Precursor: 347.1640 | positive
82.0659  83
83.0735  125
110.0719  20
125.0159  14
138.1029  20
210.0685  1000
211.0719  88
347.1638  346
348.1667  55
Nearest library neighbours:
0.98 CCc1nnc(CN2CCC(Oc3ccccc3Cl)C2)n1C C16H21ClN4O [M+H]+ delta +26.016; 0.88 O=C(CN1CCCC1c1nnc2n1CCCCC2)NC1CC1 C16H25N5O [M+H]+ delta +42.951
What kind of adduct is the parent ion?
[M+H]+
Possible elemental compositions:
C13H20F2N6O3 (+0.7 ppm), C12H27FN2O6S (-1.9 ppm), C18H23ClN4O (+2.0 ppm); 65 CHNOPSFCl formulas within 10 ppm
What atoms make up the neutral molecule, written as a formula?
C18H23ClN4O
Composition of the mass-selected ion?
C18H24ClN4O+
double_bond_equivalents:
9
Candidate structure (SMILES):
Cn1c(CN2CCC(Oc3ccccc3Cl)C2)nnc1C1CCC1
Identify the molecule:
3-{[3-(2-chlorophenoxy)pyrrolidin-1-yl]methyl}-5-cyclobutyl-4-methyl-4H-1,2,4-triazole
MS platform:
Bruker timsTOF Pro 2
Which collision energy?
20/40/60 eV combined
Collision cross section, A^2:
182.5
